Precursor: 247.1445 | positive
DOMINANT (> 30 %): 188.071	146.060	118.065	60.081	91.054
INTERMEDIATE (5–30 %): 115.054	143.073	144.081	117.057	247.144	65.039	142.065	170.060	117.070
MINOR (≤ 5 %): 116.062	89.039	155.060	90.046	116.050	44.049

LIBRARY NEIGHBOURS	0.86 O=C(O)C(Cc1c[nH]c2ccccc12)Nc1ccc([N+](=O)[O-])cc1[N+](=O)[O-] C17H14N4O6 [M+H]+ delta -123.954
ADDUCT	[M]+
FORMULA	C14H19N2O2+
NP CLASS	Alkaloids > Tryptophan alkaloids > Simple indole alkaloids
GROUPS	carboxylic acid; quaternary ammonium; benzene ring; indole
NAME	Hypaphorine
SMILES	C[N+](C)(C)C(Cc1c[nH]c2ccccc12)C(=O)O
INSTRUMENT	Orbitrap ID-X, MSn scans merged into one pseudo-MS2
COLLISION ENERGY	stepped or merged NCE 15/20/40/60
